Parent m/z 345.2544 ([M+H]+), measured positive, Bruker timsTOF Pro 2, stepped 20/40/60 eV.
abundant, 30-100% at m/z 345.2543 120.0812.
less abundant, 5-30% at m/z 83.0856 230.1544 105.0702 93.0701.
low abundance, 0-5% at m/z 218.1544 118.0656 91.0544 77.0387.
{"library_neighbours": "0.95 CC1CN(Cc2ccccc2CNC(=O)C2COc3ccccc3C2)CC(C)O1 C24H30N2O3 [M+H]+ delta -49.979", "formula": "C21H32N2O2", "fragments": "230.1544 C15H20NO+, 218.1544 C14H20NO+, 120.0812 C8H10N+, 118.0656 C8H8N+, 105.0702 C8H9+, 93.0701 C7H9+, 91.0544 C7H7+, 83.0856 C6H11+", "diagnostic_ions": "91.0544 = benzyl/tropylium", "smiles": "CC1CN(Cc2ccccc2CNC(=O)C2CCCCC2)CC(C)O1"}
